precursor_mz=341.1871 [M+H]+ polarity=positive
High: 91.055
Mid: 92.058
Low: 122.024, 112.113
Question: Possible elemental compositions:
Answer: C19H29ClO3 (-2.1 ppm), C20H24N2O3 (+3.3 ppm), C18H21FN6 (-4.0 ppm), C15H30FO5P (-4.9 ppm), C15H24F4N2O2 (+7.2 ppm); 41 CHNOPSFCl formulas within 10 ppm
Question: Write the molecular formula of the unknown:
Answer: C20H24N2O3
Question: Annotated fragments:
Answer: 91.055 C7H7+
Question: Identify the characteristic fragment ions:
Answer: 91.055 = benzyl/tropylium
Question: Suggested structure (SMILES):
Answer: CC(C)(O)C1CCCN1C(=O)c1ccc(OCc2ccccc2)nc1
Question: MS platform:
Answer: Bruker timsTOF Pro 2
Question: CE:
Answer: 60 eV
Question: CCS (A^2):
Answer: 188.8
